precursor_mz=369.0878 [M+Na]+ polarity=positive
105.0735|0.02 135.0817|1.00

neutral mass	346.0987
candidate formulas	C17H18N2O4S (-0.4 ppm), C19H20Cl2N2 (-5.1 ppm), C9H16F6N2O5 (+6.5 ppm), C20H14N2O4 (+9.3 ppm); 95 CHNOPSFCl formulas within 10 ppm
formula	C17H18N2O4S
precursor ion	C17H18N2NaO4S+
rdbe	10
groups	methoxy; sulfonamide; benzene ring
smiles	COc1ccc(CNS(=O)(=O)Cc2noc3ccccc23)cc1C
instrument	Bruker timsTOF Pro 2
collision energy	40 eV
ccs	261.7
